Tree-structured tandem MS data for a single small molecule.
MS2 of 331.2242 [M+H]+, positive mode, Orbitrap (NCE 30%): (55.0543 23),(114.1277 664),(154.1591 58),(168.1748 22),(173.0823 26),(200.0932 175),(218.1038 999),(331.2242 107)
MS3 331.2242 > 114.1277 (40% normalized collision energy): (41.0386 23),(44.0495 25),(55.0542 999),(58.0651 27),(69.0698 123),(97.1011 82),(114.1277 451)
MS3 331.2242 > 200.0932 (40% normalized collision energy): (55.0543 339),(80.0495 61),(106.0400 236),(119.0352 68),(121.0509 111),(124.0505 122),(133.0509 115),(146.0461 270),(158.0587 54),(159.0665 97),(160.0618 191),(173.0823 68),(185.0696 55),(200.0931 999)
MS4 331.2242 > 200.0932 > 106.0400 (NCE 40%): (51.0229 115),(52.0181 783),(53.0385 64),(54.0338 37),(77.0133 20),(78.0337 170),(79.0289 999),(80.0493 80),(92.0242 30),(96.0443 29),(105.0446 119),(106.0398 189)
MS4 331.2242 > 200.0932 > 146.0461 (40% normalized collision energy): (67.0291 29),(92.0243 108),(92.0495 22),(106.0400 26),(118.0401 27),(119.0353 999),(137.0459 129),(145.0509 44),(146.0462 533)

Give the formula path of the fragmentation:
C17H27N6O+ -(C10H11N5O)-> C7H16N+
C17H27N6O+ -(C7H17NO)-> C10H10N5+ -(C4H6)-> C6H4N5+
FORMULA: C17H26N6O
SMILES: CC1CC(C)CN(C(C)(C)CNC(=O)c2ncnc3nc[nH]c23)C1
